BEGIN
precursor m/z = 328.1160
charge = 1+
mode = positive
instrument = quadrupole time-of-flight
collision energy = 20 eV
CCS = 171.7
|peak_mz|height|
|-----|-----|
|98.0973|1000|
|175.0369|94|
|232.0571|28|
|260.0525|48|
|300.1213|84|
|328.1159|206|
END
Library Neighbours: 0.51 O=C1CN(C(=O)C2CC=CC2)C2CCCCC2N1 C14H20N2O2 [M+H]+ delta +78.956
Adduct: [M+H-NH3]+
Neutral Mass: 344.1348
Formula: C16H19F3N2O3
Fragments: 300.1213 C15H17F3NO2+, 260.0525 C11H9F3NO3+, 175.0369 C8H6F3O+, 98.0973 C6H12N+
Groups: amide, benzene ring, trifluoromethyl
Smiles: NC(=O)CN(C(=O)Cc1ccc(OC(F)(F)F)cc1)C1CCCC1
Name: N-(carbamoylmethyl)-N-cyclopentyl-2-[4-(trifluoromethoxy)phenyl]acetamide
